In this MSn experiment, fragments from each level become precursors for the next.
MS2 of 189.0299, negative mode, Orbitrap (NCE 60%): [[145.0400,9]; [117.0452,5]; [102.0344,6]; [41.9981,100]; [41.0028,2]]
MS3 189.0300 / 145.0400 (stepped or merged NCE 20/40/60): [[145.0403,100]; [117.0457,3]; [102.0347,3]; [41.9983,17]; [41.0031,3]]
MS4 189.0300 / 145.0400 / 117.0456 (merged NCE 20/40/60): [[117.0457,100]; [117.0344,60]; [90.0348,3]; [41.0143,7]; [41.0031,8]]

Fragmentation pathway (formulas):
C9H5N2O3-, minus CO2 gives C8H5N2O-, minus CO gives C7H5N2-
- The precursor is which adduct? [M-H]-
- Give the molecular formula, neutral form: C9H6N2O3
- Assigned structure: O=C(O)c1n[nH]c(=O)c2ccccc12
